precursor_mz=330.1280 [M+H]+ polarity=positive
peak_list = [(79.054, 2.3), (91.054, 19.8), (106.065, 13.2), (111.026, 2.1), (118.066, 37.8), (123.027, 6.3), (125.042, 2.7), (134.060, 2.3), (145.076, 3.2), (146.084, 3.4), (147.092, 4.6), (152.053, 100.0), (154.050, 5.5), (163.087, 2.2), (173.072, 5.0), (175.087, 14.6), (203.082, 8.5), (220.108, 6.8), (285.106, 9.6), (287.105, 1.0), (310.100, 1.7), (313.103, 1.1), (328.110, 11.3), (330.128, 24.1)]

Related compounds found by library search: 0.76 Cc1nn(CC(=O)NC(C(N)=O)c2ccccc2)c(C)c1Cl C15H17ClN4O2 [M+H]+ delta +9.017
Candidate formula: C17H19N3O2S
Precursor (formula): C17H20N3O2S+
For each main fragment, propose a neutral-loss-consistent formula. 175.087 C10H11N2O+, 152.053 C8H10NS+, 118.066 C8H8N+, 106.065 C7H8N+, 91.054 C7H7+
Which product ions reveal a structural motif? 91.054 = benzyl/tropylium
Which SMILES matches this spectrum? NC(=O)C(NC(=O)CN1CCc2sccc2C1)c1ccccc1
Library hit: 2-phenyl-2-(2-{4H,5H,6H,7H-thieno[3,2-c]pyridin-5-yl}acetamido)acetamide
Instrument: Bruker timsTOF Pro 2
Collision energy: stepped 20/40/60 eV
CCS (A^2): 182.9
